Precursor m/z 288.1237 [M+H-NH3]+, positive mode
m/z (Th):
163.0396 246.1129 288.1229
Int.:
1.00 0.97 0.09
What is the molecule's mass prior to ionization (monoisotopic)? 304.1423. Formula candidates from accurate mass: C9H17F5N6 (-1.7 ppm), C16H20N2O4 (+2.2 ppm), C11H21ClN6O2 (+5.0 ppm), C16H23ClF2O (+8.0 ppm); 29 CHNOPSFCl formulas within 10 ppm. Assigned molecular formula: C16H20N2O4. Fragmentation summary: 246.1129 C14H16NO3+, 163.0396 C9H7O3+. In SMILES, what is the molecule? COC(=O)c1cccc(C(=O)N2CCCCC2CC(N)=O)c1. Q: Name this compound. methyl 3-[2-(carbamoylmethyl)piperidine-1-carbonyl]benzoate. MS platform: Bruker timsTOF Pro 2. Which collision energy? 20 eV. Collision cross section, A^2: 166.4.
